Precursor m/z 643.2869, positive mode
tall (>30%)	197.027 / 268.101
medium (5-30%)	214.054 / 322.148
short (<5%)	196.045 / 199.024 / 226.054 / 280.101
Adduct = [2M+H]+
Formula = C17H23NO3S
Precursor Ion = C34H47N2O6S2+
Fragments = 322.148 C17H24NO3S+, 268.101 C13H18NO3S+, 214.054 C9H12NO3S+, 197.027 C9H9O3S+
Rdbe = 7
Smiles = C1CC(N(C(=O)c2ccc(C)c(S(C)(=O)=O)c2)C2CCC2)C1
Instrument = Bruker timsTOF Pro 2
Collision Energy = 60 eV
Ccs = 243.0
